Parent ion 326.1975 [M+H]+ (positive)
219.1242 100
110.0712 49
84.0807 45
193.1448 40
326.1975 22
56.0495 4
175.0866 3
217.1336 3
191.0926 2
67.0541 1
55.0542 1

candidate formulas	C18H23N5O (-0.1 ppm), C18H31NS2 (+1.3 ppm), C10H27N7O3S (+1.9 ppm), C17H27NO5 (+4.0 ppm); 10 CHNOPSFCl formulas within 5 ppm
formula	C18H23N5O
diagnostic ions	84.0807 = tetrahydropyridinium (piperidine type)
smiles	Cc1ccccc1NC(=O)N1CCC(N(C)c2ccncn2)CC1
instrument	Orbitrap ID-X
collision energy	30% (normalized)
